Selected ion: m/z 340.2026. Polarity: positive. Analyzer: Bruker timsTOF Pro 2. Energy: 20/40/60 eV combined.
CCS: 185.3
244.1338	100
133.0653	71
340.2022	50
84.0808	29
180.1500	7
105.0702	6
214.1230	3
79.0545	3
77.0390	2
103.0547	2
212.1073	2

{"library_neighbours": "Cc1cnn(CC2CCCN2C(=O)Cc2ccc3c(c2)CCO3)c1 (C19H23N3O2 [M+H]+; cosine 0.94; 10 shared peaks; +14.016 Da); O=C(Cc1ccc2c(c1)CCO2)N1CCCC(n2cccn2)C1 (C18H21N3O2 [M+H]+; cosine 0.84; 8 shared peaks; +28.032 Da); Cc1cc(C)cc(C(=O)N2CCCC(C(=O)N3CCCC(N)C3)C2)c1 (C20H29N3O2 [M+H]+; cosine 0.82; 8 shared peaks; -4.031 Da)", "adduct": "[M+H]+", "candidate_formulas": "C17H26FN3O3 (-1.5 ppm), C20H25N3O2 (+1.9 ppm), C12H29N5O4S (+3.8 ppm), C13H22FN9O (+6.5 ppm); 29 CHNOPSFCl formulas within 10 ppm", "formula": "C20H25N3O2", "fragments": "244.1338 C15H18NO2+; 180.1500 C10H18N3+; 133.0653 C9H9O+; 105.0702 C8H9+; 84.0808 C5H10N+", "rdbe": "10", "smiles": "Cc1cc(C)n(CC2CCCN2C(=O)Cc2ccc3c(c2)CCO3)n1"}
